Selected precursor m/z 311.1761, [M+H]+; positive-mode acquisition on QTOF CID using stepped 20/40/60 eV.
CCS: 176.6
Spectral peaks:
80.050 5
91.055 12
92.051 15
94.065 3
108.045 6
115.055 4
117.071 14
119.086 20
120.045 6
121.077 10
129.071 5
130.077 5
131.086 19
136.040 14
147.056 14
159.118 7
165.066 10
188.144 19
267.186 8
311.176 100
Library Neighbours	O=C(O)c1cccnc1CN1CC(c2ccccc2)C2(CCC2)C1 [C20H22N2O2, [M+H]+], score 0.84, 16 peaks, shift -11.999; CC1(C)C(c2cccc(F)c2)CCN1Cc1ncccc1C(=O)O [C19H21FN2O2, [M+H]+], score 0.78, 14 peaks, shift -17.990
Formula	C19H22N2O2
Fragments	188.144 C13H18N+, 147.056 C8H7N2O+, 136.040 C7H6NO2+, 131.086 C10H11+, 119.086 C9H11+, 117.071 C9H9+, 92.051 C6H6N+, 91.055 C7H7+
Diagnostic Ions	91.055 = benzyl/tropylium
Groups	carboxylic acid, tertiary amine, benzene ring, pyridine, pyrrolidine
Smiles	n1cccc(C(=O)O)c1CN1CCC(c2ccc(CC)cc2)C1
